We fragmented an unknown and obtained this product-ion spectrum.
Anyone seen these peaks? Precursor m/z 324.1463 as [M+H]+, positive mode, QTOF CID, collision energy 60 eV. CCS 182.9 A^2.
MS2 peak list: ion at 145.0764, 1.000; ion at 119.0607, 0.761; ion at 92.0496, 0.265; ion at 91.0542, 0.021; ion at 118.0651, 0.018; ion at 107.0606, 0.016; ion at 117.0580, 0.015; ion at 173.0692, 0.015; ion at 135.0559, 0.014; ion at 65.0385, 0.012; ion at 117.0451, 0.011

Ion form [M+H]+; neutral M computed as 324.1463 - 1.0073 = 323.1390.
Elemental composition C17H17N5O2 (+2.5 ppm, RDBE 12), picked from 35 formulas within 10 ppm.
Proposed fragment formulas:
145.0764 C9H9N2+, loss of C8H9N3O2
119.0607 C7H7N2+, loss of C10H11N3O2
92.0496 C6H6N+, loss of C11H12N4O2
Taken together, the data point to N-[4-(carbamoylamino)phenyl]-2-{8-methylimidazo[1,2-a]pyridin-2-yl}acetamide (C17H17N5O2; Cc1cccn2cc(CC(=O)Nc3ccc(NC(N)=O)cc3)nc12).
